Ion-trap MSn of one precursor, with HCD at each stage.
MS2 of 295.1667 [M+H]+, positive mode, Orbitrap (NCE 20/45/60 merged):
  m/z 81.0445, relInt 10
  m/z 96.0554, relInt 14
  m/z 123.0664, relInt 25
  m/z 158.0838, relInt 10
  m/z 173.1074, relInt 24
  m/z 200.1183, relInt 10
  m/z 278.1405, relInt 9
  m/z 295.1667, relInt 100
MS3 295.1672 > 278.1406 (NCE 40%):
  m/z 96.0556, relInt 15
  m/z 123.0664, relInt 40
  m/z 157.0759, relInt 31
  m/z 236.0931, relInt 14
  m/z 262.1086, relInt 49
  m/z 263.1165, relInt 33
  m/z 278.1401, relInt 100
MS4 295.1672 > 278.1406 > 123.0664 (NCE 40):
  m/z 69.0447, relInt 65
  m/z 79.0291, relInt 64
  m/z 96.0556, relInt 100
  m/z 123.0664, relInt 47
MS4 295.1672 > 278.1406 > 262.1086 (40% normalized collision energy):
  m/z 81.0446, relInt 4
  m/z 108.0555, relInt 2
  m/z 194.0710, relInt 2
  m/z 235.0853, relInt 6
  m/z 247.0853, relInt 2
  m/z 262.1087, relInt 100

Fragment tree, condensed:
C16H19N6+ -(H3N)-> C16H16N5+ -(C11H9N)-> C5H7N4+
C16H19N6+ -(H3N)-> C16H16N5+ -(CH4)-> C15H12N5+
- What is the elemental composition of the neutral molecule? C16H18N6
- Which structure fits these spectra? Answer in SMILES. C(C)(C)c1ccc2ncnc(NCc3nccc(N)n3)c2c1
